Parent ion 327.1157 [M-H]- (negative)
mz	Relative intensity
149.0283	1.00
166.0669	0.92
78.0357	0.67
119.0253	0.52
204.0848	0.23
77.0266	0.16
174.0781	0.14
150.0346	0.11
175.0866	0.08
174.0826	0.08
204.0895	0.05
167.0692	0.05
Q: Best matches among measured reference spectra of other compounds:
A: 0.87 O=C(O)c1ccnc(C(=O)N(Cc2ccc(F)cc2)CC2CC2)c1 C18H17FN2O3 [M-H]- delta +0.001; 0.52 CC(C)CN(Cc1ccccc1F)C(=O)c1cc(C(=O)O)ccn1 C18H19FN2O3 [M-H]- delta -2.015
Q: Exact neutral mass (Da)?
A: 328.1223
Q: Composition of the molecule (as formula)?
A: C18H17FN2O3
Q: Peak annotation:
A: 204.0848 C12H11FNO-; 174.0781 C10H10N2O-; 166.0669 C9H9FNO-; 149.0283 C8H4FNO-; 119.0253 C6H3N2O-
Q: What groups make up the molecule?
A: carboxylic acid; amide; benzene ring; pyridine; aryl fluoride
Q: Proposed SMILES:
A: O=C(O)c1cc(C(=O)N(Cc2ccc(F)cc2)CC2CC2)ccn1
Q: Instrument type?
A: Bruker timsTOF Pro 2
Q: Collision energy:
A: 40 eV
Q: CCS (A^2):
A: 183.6
